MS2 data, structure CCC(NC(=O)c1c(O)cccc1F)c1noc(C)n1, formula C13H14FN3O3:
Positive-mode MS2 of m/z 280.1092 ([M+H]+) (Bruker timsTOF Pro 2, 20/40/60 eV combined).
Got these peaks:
83.030 (20, C5H4F+), 111.024 (5, C6H4FO+), 125.071 (2, C6H9N2O+), 139.019 (100, C7H4FO2+), 142.098 (36, C6H12N3O+)
